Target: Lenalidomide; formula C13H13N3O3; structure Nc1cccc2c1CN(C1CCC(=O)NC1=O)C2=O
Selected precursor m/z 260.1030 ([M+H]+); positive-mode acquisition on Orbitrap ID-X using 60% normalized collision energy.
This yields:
**intense [30-100%]** 106.0650 [C7H8N+] 149.0710 [C8H9N2O+] 187.0870 [C11H11N2O+]
**moderate [5-30%]** 84.0443 [C4H6NO+] 120.0444 [C7H6NO+] 131.0604 [C8H7N2+] 159.0918 [C10H11N2+]
